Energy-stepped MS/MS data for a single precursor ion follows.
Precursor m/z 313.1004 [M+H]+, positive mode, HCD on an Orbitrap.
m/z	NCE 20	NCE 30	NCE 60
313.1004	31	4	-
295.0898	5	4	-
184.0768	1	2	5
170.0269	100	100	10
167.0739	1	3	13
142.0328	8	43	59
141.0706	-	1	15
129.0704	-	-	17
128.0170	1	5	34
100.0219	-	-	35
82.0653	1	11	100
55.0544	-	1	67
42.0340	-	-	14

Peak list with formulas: 170.0269 C7H8NO2S+, 167.0739 C12H9N+, 142.0328 C6H8NOS+, 129.0704 C10H9+, 128.0170 C5H6NOS+, 100.0219 C4H6NS+, 42.0340 C2H4N+
Anyone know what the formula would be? C17H16N2O2S
Annotated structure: Cc1nc(SCC(=O)Nc2cccc3ccccc23)oc1C
Q: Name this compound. 2-[(4,5-dimethyl-1,3-oxazol-2-yl)sulfanyl]-N-(1-naphthyl)acetamide
